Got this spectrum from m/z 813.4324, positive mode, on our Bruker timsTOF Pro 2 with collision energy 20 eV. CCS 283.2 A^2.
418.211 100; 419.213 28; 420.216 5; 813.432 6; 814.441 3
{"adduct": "[2M+Na]+", "neutral_mass": "395.2209", "formula": "C23H29N3O3", "precursor_ion": "C46H58N6NaO6+", "fragments": "418.211 C23H29N3NaO3+"}
